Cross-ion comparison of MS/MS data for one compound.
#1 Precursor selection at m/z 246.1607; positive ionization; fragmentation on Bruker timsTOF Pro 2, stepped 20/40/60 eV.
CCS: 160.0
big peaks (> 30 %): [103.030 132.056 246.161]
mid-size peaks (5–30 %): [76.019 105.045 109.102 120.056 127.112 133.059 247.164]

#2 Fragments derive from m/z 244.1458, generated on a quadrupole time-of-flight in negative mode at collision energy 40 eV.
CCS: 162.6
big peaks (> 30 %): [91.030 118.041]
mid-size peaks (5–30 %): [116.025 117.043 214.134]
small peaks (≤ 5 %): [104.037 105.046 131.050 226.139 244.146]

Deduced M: 245.1534 from 246.1607 as [M+H]+; 245.1531 from 244.1458 as [M-H]-.
- Assigned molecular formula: C14H19N3O
- Major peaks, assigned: from the [M+H]+ precursor, 132.056 C7H6N3+, 127.112 C8H15O+, 120.056 C6H6N3+, 105.045 C6H5N2+, 103.030 C6H3N2+
- Give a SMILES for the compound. N#Cc1ccc(NCCCC2CCCCO2)nc1
